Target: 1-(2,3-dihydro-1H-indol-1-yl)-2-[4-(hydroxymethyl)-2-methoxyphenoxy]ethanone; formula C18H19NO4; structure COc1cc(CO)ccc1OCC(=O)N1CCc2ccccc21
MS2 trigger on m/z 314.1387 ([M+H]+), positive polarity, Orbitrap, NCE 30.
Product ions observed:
118.065	153
119.073	171
120.080	77
132.081	394
137.060	161
146.060	38
149.060	48
152.047	52
160.076	212
161.083	999
167.070	92
177.055	109
224.108	64
252.102	39
314.137	54
